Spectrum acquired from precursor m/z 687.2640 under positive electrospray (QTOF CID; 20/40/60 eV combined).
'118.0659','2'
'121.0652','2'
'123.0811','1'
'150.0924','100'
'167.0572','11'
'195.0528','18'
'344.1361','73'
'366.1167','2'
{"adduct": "[2M+H]+", "neutral_mass": "343.1281", "formula": "C16H17N5O4", "fragments": "195.0528 C7H7N4O3+; 167.0572 C6H7N4O2+; 150.0924 C9H12NO+", "groups": "methoxy; primary amine; benzene ring; pyrimidine", "smiles": "COc1cccc(CC(N)c2nc(-c3cn(C)c(=O)[nH]c3=O)no2)c1"}
